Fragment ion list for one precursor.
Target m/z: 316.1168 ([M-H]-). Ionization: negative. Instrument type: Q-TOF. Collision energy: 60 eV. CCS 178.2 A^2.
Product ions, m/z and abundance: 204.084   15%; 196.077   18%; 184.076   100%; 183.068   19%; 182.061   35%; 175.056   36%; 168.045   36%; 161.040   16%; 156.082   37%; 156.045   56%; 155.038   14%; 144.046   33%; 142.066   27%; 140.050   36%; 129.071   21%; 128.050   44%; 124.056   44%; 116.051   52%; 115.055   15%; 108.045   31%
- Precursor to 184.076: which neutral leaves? C3H7F3O2
- Which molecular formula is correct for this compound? C15H18F3NO3
- What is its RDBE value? 6
- Functional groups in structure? carboxylic acid, tertiary amine, piperidine, furan, trifluoromethyl
- Which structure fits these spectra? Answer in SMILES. O=C(O)c1ccc(CN2CCC(C(F)(F)F)C3(CCC3)C2)o1
